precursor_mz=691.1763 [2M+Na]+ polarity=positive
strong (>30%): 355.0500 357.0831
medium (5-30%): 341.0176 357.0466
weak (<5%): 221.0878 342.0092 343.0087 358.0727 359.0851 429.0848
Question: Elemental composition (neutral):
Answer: C14H14F4N2O3
Question: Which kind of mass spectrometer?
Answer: Bruker timsTOF Pro 2
Question: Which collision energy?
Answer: 40 eV
Question: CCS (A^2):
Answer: 240.8
